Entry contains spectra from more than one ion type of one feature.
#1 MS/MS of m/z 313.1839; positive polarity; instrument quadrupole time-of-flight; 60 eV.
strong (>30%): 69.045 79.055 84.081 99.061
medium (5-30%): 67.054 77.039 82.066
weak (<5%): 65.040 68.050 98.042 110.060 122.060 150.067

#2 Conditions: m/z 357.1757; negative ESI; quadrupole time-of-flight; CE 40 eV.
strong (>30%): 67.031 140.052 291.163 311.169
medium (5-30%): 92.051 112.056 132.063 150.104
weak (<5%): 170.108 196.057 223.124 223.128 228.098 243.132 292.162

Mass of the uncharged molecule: 312.1766 from 313.1839 as [M+H]+; 312.1775 from 357.1757 as [M+HCOO]-.
Formula: C15H22F2N4O
Fragments: from the [M+HCOO]- precursor, 311.169 C15H21F2N4O-, 291.163 C15H20FN4O-, 150.104 C8H12N3-, 140.052 C7H7FNO-, 112.056 C6H7FN-
Smiles: O=C(NC1CCC(F)(F)CC1)N1CCC(n2ccnc2)CC1
